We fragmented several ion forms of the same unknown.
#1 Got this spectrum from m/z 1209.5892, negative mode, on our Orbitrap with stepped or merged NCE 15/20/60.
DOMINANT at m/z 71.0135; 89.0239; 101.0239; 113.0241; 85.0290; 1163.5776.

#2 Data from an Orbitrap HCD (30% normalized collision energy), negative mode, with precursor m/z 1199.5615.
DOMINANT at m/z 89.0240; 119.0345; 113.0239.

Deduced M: 1164.5910 from 1209.5892 as [M+HCOO]-, 1164.5921 from 1199.5615 as [M+Cl]-.
FORMULA	C56H92O25
FRAGMENTS	from the [M+HCOO]- precursor, 113.0241 C5H5O3-; 101.0239 C4H5O3-; 89.0239 C3H5O3-; 85.0290 C4H5O2-; 71.0135 C3H3O2-
SMILES	CC1CCC2(OC1)OC1CC3C4CC=C5CC(OCCC(COC6OC(CO)C(OC7OC(CO)C(O)C(O)C7O)C(O)C6O)COC6OC(CO)C(OC7OC(CO)C(O)C(O)C7O)C(O)C6O)CCC5(C)C4CCC3(C)C1C2C
NAME	Glyco-diosgenin
